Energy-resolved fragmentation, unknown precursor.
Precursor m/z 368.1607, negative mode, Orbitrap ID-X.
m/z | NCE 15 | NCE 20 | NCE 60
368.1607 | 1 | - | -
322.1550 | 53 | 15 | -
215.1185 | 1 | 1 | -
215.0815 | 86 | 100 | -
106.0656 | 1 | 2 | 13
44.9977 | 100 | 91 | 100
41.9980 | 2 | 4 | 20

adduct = [M+HCOO]-
fragments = 322.1550 C19H20N3O2-; 215.0815 C12H11N2O2-; 106.0656 C7H8N-; 41.9980 CNO-
formula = C19H21N3O2
smiles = N(CC(O)c1ccc2c(ccn2C)c1)C(=O)Nc1ccccc1C
